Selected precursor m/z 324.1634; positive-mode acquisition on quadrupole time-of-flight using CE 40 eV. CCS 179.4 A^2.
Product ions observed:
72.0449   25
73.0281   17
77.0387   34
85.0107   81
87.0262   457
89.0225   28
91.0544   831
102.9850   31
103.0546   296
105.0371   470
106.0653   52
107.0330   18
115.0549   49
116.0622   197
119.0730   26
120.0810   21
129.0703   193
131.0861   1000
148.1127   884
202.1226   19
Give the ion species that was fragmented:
[M+H]+
Calc. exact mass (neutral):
323.1555
What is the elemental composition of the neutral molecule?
C17H25NO3S
Top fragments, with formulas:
148.1127 C10H14N+, 131.0861 C10H11+, 91.0544 C7H7+
Hallmark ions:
77.0387 = phenyl
How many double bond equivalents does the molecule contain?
6
Groups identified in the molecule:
amide; sulfone; benzene ring
Tentative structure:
CC(C)CS(=O)(=O)CCC(=O)NCC1(c2ccccc2)CC1
